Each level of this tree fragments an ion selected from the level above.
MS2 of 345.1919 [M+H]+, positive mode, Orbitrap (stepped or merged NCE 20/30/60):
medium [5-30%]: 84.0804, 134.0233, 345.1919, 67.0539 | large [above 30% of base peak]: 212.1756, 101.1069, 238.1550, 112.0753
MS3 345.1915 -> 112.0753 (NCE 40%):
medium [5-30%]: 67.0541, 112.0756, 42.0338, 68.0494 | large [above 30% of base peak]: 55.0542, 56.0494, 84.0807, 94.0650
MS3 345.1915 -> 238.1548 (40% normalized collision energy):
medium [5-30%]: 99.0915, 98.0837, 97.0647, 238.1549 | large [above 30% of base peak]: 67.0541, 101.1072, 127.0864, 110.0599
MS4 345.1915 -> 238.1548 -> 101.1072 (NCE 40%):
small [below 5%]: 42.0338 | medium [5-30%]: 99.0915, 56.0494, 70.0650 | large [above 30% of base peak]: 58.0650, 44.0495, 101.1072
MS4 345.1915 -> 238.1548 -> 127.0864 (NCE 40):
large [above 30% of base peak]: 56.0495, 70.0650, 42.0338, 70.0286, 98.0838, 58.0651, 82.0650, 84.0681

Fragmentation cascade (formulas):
C18H25N4O3+ -(C12H15N3O2)-> C6H10NO+
C18H25N4O3+ -(C6H5NO)-> C12H20N3O2+ -(C7H7NO2)-> C5H13N2+
C18H25N4O3+ -(C6H5NO)-> C12H20N3O2+ -(C6H9NO)-> C6H11N2O+
Suggest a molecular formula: C18H24N4O3. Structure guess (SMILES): CN1CCN(C(=O)C2CCN(C(=O)c3cc4occc4[nH]3)CC2)CC1.
